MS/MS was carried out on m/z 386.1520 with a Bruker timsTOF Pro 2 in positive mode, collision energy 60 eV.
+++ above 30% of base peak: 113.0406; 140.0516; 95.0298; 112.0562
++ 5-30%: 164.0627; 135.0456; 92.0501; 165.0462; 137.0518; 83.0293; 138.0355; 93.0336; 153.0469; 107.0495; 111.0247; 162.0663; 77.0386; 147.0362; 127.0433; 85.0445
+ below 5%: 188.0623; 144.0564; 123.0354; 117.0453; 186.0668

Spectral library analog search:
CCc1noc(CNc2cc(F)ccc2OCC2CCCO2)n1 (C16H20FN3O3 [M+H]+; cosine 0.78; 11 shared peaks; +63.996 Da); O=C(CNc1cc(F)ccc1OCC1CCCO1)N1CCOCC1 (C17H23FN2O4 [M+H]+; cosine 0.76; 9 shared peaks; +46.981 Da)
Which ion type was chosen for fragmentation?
[M+H]+
Which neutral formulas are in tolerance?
C12H27N5O5S2 (-1.7 ppm), C17H27ClF3NOS (-1.8 ppm), C20H20FN3O4 (+2.4 ppm), C16H24F4NO3P (+4.5 ppm), C15H26F2NO6P (-4.8 ppm); 109 CHNOPSFCl formulas within 10 ppm
Empirical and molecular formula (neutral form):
C20H20FN3O4
What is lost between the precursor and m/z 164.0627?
C12H14O4
Calc. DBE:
12
Enter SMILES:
CC(C)Oc1ccc(F)cc1NCc1noc(C2COc3ccccc3O2)n1
